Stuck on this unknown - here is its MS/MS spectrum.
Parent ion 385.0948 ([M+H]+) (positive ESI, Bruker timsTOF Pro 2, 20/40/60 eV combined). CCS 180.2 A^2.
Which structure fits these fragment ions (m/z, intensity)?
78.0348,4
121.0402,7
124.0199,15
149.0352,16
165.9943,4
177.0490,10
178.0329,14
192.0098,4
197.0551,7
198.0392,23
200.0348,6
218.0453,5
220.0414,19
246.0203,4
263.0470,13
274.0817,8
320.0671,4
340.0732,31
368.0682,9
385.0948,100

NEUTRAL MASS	384.0868
PRECURSOR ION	C16H16F3N4O2S+
FRAGMENTS	340.0732 C15H13F3N3OS+; 263.0470 C10H10F3N2OS+; 220.0414 C9H9F3NS+
NEUTRAL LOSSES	CH3NO (formamide (or NH3 + CO)) to 340.0732
FORMULA	C16H15F3N4O2S
RDBE	10
GROUPS	amide, pyridine, piperidine, thiazole, trifluoromethyl
SMILES	NC(=O)c1ccc(C(=O)N2CCCC(c3nc(C(F)(F)F)cs3)C2)cn1
NAME	5-{3-[4-(trifluoromethyl)-1,3-thiazol-2-yl]piperidine-1-carbonyl}pyridine-2-carboxamide
